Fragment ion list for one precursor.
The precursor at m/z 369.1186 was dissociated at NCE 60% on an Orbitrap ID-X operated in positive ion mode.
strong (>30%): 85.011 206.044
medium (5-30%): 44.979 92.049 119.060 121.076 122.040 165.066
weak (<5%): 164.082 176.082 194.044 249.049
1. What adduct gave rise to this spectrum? [M+H]+
2. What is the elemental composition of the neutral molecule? C19H17FN4OS
3. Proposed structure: O=C(NCCc1csc(-c2ccc(F)cc2)n1)c1cc2c(nn1)CCC2
